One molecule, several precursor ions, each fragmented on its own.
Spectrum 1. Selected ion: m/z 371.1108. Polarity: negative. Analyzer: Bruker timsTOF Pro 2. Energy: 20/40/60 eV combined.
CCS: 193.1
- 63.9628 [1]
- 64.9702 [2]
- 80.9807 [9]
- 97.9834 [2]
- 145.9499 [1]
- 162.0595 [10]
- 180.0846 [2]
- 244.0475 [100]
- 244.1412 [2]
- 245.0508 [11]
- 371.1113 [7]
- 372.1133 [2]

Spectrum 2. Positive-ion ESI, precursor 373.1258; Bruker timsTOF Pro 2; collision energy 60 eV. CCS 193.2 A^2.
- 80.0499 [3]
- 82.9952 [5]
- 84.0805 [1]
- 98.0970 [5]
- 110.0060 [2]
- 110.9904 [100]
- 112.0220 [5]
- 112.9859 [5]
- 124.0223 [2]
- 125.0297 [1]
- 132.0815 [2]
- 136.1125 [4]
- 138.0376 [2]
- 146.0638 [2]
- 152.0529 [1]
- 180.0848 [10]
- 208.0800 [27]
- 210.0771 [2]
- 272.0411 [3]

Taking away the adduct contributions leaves 372.1181 from 371.1108 as [M-H]-, 372.1185 from 373.1258 as [M+H]+.
Q: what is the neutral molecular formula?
C16H24N2O4S2
Q: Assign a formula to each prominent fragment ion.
from the [M-H]- precursor, 244.0475 C10H14NO2S2-; 162.0595 C6H12NO2S-; 80.9807 C4HS-
Molecular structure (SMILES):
CC1CCN(S(=O)(=O)c2ccc(C(=O)NCC3(C)COC3)s2)CC1
